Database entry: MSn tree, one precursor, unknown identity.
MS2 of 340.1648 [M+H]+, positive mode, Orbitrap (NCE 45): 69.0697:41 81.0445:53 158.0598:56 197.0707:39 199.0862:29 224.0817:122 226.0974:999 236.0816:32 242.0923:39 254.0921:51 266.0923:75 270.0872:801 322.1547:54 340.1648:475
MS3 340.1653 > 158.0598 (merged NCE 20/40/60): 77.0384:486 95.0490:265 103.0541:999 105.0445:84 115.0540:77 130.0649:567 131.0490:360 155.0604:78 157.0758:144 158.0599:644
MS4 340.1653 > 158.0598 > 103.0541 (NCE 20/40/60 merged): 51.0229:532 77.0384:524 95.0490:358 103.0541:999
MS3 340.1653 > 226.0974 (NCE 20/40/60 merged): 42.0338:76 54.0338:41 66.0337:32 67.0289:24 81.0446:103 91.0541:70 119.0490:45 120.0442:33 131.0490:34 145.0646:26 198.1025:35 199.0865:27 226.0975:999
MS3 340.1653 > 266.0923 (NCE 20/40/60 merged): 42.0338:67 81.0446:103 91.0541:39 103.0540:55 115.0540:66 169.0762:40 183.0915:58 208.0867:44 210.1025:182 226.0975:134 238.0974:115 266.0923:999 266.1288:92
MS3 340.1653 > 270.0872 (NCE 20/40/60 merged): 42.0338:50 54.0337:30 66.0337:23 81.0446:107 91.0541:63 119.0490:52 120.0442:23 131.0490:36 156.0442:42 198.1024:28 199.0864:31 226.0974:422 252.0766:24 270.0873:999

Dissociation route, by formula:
C19H22N3O3+ -(C6H10O2)-> C13H12N3O+
C19H22N3O3+ -(C4H10O)-> C15H12N3O2+
C19H22N3O3+ -(C5H10)-> C14H12N3O3+
Formula	C19H21N3O3
Smiles	Cc1cc(-c2ccc(OCCC(C)C)cc2)nc2cc(C(=O)O)nn12
